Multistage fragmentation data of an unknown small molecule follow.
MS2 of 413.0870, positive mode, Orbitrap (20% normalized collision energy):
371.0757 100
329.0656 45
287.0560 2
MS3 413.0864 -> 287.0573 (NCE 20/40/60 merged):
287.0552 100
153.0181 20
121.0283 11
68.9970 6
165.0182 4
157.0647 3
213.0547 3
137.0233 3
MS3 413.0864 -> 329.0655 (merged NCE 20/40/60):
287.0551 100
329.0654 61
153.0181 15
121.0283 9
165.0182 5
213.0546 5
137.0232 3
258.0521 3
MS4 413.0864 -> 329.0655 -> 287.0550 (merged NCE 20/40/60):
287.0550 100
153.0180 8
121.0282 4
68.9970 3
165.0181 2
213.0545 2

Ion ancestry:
C21H17O9+ -(C4H4O2)-> C17H13O7+ -(C2H2O)-> C15H11O6+
Question: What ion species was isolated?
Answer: [M+H]+
Question: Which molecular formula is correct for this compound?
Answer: C21H16O9
Question: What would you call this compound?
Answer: 3,7,4'-Tri-O-Acetyl Kaempferol
Question: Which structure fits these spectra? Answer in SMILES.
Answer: CC(=O)Oc1ccc(-c2oc3cc(OC(C)=O)cc(O)c3c(=O)c2OC(C)=O)cc1
